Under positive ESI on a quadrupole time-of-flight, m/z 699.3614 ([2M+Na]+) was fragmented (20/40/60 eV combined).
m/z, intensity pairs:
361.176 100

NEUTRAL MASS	338.1855
FORMULA	C18H22N6O
